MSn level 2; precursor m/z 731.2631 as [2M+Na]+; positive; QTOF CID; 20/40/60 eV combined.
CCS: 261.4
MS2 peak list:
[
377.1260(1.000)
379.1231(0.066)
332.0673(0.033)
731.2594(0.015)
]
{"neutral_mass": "354.1362", "precursor_ion": "C30H44N8NaO8S2+", "fragments": "332.0673 C13H15N3NaO4S+", "formula": "C15H22N4O4S", "groups": "amide, sulfonamide, urea, benzene ring", "smiles": "C=CCNS(=O)(=O)c1cccc(C(=O)NCCNC(=O)N(C)C)c1"}
